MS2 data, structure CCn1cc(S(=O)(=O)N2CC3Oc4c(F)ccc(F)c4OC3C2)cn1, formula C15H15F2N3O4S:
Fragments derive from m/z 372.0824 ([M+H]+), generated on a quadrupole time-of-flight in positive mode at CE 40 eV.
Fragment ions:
major [30-100%]: 159.0229
moderate [5-30%]: 130.9919 / 228.0814 / 214.0682 / 183.0263 / 111.0561 / 96.0686 / 161.0386
minor [0-5%]: 68.0498 / 113.0709 / 95.0612 / 184.0572
